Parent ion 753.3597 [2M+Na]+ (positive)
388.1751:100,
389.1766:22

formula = C20H23N5O2
instrument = Bruker timsTOF Pro 2
collision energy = 60 eV
ccs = 274.7
